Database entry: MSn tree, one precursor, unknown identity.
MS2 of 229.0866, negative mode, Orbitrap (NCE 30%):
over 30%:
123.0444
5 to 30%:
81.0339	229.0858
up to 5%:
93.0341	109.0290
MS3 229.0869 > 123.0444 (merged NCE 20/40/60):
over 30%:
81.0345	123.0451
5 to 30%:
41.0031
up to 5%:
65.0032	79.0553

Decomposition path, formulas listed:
C14H13O3- -(C7H6O)-> C7H7O2-
- So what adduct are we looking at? [M-H]-
- MolecularFormula: C14H14O3
- NPClassifier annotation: Shikimates and Phenylpropanoids > Stilbenoids
- Identity: Dihydroresveratrol
- Structure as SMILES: Oc1ccc(CCc2cc(O)cc(O)c2)cc1
